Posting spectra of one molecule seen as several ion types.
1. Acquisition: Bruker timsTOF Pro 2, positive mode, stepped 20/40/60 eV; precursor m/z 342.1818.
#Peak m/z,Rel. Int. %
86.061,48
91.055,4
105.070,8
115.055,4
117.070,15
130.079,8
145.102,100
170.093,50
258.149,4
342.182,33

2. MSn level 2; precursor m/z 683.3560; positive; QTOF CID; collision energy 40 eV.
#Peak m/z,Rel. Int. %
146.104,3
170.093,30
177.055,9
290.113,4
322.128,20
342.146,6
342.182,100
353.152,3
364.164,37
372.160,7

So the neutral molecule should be 341.1745 from 342.1818 as [M+H]+, 341.1744 from 683.3560 as [2M+H]+.
Question: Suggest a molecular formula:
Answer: C19H23N3O3
Question: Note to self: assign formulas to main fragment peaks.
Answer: from the [M+H]+ precursor, 170.093 C7H12N3O2+, 145.102 C11H13+, 130.079 C10H10+, 117.070 C9H9+, 86.061 C4H8NO+
Question: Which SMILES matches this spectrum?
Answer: Cc1noc(C2CC(O)CN2C(=O)Cc2ccc3c(c2)CCCC3)n1
